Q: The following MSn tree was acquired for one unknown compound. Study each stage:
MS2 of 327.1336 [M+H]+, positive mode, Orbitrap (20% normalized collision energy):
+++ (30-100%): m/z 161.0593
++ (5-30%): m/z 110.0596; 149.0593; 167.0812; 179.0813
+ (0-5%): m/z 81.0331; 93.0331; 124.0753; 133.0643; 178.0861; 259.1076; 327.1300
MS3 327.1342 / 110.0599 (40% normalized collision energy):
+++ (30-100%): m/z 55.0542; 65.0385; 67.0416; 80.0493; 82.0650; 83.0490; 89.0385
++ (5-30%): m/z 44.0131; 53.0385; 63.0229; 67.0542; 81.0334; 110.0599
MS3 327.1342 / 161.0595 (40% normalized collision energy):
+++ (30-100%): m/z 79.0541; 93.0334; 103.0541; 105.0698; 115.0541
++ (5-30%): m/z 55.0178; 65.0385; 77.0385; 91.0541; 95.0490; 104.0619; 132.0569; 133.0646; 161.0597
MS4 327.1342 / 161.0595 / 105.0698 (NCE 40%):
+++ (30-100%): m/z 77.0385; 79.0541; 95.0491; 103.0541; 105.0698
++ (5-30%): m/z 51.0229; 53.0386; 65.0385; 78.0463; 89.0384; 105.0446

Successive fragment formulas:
C18H19N2O4+, minus C12H11NO3 gives C6H8NO+
C18H19N2O4+, minus C8H10N2O2 gives C10H9O2+, minus C2O2 gives C8H9+
Q: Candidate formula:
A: C18H18N2O4
Q: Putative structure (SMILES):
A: c1c(NC(=O)NCC(c2ccco2)c2ccco2)cccc1OC
Q: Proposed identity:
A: 1-(2,2-di(furan-2-yl)ethyl)-3-(3-methoxyphenyl)urea
